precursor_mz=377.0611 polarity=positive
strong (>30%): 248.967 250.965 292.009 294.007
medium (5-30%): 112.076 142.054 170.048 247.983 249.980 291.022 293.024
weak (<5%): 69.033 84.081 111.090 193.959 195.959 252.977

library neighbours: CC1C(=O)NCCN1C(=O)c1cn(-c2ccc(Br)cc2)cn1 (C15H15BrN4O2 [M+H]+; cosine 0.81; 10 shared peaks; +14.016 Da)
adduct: [M+H]+
formula: C16H17BrN4O2
fragments: 292.009 C12H11BrN3O+, 248.967 C10H6BrN2O+, 247.983 C10H7BrN3+, 170.048 C10H6N2O+, 112.076 C6H10NO+
smiles: n1cn(-c2ccc(Br)cc2)cc1C(=O)N1CCNC(=O)C1(C)C
name: 4-[1-(4-bromophenyl)-1H-imidazole-4-carbonyl]-3,3-dimethylpiperazin-2-one
instrument: Bruker timsTOF Pro 2
collision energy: 40 eV
ccs: 187.1
